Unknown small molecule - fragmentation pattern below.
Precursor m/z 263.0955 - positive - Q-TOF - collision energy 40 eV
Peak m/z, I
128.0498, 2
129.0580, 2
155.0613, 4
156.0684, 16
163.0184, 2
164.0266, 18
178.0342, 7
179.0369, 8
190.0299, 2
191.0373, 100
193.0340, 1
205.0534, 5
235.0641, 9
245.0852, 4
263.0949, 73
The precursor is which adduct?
[M+H]+
From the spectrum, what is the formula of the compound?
C14H15ClN2O
Any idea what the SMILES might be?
OC1CCN(c2ccnc3cc(Cl)ccc23)CC1
